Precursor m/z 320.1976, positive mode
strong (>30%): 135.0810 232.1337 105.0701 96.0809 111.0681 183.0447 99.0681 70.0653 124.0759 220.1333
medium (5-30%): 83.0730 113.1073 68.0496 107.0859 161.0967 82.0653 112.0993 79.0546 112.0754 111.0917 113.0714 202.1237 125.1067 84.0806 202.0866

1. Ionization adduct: [M+H]+
2. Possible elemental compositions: C17H25N3O3 (+2.3 ppm), C16H30ClNO3 (-3.4 ppm), C12H26ClN7O (+5.0 ppm); 17 CHNOPSFCl formulas within 10 ppm
3. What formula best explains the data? C17H25N3O3
4. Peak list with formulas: 232.1337 C14H18NO2+; 135.0810 C9H11O+; 105.0701 C8H9+
5. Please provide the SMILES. Cc1cc(C)cc(OCC(=O)N2CCCN(CC(N)=O)CC2)c1
6. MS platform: Bruker timsTOF Pro 2
7. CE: 40 eV
8. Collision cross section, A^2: 171.1
